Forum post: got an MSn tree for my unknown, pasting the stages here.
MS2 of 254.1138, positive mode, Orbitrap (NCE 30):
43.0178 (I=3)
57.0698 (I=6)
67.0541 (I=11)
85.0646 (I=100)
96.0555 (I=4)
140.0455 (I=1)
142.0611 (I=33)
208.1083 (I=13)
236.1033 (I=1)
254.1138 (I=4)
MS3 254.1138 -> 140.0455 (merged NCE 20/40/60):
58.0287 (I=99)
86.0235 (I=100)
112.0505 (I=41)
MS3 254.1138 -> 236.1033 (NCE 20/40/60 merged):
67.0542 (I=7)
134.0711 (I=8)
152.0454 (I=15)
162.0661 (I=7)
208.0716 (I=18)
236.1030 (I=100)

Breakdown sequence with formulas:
C11H16N3O4+ -(C6H10O2)-> C5H6N3O2+
C11H16N3O4+ -(H2O)-> C11H14N3O3+
Q: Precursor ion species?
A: [M+H]+
Q: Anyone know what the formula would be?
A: C11H15N3O4
Q: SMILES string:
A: O=C(O)Cn1cc(NC(=O)C2CCCCO2)cn1
